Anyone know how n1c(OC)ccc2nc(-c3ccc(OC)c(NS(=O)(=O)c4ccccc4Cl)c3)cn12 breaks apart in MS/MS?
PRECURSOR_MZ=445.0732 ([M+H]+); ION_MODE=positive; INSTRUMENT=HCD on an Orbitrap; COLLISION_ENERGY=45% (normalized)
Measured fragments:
strong (>30%): 241.1084 [C13H13N4O+] 269.1034 [C14H13N4O2+] 270.1114
medium (5-30%): 225.0896 239.0926 [C13H11N4O+] 240.1007 253.0845 255.0875 [C13H11N4O2+]
